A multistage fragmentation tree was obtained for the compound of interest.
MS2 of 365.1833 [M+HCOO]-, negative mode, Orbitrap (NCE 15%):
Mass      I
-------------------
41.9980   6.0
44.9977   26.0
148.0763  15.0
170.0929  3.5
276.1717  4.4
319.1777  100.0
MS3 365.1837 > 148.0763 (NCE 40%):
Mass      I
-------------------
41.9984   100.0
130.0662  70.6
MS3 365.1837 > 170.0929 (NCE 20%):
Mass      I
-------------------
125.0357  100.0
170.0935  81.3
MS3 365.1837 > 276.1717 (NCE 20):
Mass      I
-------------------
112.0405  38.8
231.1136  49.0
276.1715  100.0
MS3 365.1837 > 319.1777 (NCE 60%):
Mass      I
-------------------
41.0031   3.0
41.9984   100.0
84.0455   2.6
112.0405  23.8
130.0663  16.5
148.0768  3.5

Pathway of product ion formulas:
C17H25N4O5- -(C8H15N3O4)-> C9H10NO-
C17H25N4O5- -(C10H13NO3)-> C7H12N3O2-
C17H25N4O5- -(C2H3NO3)-> C15H22N3O2-
C17H25N4O5- -(CH2O2)-> C16H23N4O3-
formula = C16H24N4O3
smiles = CC(NC(=O)CNC(C)(C(N)=O)c1ccccc1)C(=O)N(C)C
